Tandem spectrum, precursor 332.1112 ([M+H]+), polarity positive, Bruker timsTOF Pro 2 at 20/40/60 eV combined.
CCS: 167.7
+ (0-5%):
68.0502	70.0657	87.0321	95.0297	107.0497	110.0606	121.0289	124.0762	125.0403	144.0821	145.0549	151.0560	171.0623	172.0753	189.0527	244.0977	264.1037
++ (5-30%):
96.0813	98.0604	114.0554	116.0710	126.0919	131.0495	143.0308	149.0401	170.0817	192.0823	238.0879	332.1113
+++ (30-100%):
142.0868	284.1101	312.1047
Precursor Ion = C15H17F3NO4+
Neutral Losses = FH (hydrogen fluoride) to 312.1047
Formula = C15H16F3NO4
Rdbe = 7
Groups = carboxylic acid; amide; benzene ring; pyrrolidine; trifluoromethyl
Smiles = CC(Oc1ccccc1C(F)(F)F)C(=O)N1CCC(C(=O)O)C1
